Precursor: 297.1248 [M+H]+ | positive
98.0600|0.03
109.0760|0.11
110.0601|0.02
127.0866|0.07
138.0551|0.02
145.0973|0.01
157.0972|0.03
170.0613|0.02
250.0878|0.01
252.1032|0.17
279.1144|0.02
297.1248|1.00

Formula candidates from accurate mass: C14H17FN2O4 (+1.0 ppm), C12H19F3N2OS (+1.7 ppm), C15H13FN6 (-3.5 ppm); 17 CHNOPSFCl formulas within 5 ppm
Molecular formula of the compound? C14H17FN2O4
Top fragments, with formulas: 252.1032 C13H15FNO3+; 127.0866 C6H11N2O+; 109.0760 C6H9N2+
Which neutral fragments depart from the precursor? CH3NO (formamide (or NH3 + CO)) to 252.1032
Top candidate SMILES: NC(=O)C1(O)CCN(C(=O)COc2ccccc2F)CC1
Instrument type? Orbitrap ID-X
Energy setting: NCE 15%
